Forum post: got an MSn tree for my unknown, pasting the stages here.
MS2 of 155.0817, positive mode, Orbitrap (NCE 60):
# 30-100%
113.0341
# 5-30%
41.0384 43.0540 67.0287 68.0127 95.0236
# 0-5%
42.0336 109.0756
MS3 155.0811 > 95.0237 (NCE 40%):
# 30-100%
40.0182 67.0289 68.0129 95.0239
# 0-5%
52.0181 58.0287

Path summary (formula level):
C7H11N2O2+ -(C3H8O)-> C4H3N2O+
Adduct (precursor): [M+H]+
MolecularFormula: C7H10N2O2
Give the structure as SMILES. CC(C)n1cnc(C(=O)O)c1
